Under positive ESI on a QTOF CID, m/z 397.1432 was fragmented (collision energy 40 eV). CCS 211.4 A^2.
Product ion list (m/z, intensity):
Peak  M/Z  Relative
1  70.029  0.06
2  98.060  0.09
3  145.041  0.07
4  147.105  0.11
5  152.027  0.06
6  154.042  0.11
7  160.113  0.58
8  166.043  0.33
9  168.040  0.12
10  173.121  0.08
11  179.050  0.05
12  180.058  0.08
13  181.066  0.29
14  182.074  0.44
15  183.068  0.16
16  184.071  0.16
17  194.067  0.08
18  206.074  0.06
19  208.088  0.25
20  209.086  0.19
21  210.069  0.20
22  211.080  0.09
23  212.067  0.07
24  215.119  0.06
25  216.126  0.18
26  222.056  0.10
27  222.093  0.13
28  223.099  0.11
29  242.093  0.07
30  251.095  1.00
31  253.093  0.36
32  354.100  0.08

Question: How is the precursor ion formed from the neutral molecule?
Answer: [M+H]+
Question: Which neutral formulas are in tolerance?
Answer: C21H21ClN4O2 (+1.6 ppm), C21H29ClOS2 (+2.7 ppm), C17H19F3N6S (+3.8 ppm), C9H23F3N8O2S2 (+5.5 ppm), C17H17ClN10 (+8.3 ppm); 161 CHNOPSFCl formulas within 10 ppm
Question: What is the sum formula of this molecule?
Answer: C21H21ClN4O2
Question: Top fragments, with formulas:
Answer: 251.095 C13H16ClN2O+, 209.086 C11H14ClN2+, 208.088 C12H15ClN+, 182.074 C10H13ClN+, 166.043 C9H9ClN+, 160.113 C11H14N+, 154.042 C8H9ClN+, 147.105 C10H13N+
Question: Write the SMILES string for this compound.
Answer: CCc1ccc(N2CCN(C(=O)C(=O)Nc3ccc(C#N)cc3)CC2)cc1Cl
